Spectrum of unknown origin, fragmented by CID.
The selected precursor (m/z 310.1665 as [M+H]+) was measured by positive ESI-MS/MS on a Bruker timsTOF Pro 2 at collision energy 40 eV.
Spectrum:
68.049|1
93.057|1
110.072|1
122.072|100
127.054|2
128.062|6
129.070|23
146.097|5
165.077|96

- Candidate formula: C17H19N5O
- Can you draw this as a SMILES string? O=C(NCc1nnc2n1CCC2)N1CC=C(c2ccccc2)C1
- Name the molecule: 3-phenyl-N-({5H,6H,7H-pyrrolo[2,1-c][1,2,4]triazol-3-yl}methyl)-2,5-dihydro-1H-pyrrole-1-carboxamide
